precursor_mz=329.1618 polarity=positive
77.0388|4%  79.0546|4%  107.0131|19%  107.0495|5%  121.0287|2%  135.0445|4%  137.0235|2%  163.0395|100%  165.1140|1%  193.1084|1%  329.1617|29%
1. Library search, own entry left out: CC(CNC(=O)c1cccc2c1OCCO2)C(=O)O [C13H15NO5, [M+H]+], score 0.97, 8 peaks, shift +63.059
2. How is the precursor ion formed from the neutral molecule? [M+H]+
3. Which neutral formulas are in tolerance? C15H25N2O4P (-2.0 ppm), C17H20N4O3 (+3.0 ppm), C17H20F4N2 (-5.3 ppm); 42 CHNOPSFCl formulas within 10 ppm
4. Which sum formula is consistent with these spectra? C17H20N4O3
5. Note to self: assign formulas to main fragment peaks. 163.0395 C9H7O3+; 135.0445 C8H7O2+; 107.0495 C7H7O+; 107.0131 C6H3O2+; 79.0546 C6H7+; 77.0388 C6H5+
6. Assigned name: 1-(2,3-dihydro-1,4-benzodioxine-5-carbonyl)-4-(4-methyl-4H-1,2,4-triazol-3-yl)piperidine
7. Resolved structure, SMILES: Cn1cnnc1C1CCN(C(=O)c2cccc3c2OCCO3)CC1
8. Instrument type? Bruker timsTOF Pro 2
9. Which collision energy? 20/40/60 eV combined
10. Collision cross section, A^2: 174.3
